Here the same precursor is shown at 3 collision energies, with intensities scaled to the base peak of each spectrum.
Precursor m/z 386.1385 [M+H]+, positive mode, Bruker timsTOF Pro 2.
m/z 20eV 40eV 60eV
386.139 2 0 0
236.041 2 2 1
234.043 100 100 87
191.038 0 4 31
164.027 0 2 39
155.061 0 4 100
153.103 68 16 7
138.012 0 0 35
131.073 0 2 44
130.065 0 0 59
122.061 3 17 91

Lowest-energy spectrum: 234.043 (C11H9ClN3O+) on top. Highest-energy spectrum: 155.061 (C10H7N2+) on top.
What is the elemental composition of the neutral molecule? C19H20ClN5O2
Structure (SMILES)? COc1cccc(CN(C)C(=O)Nc2nn(-c3ccccc3Cl)cc2C)n1
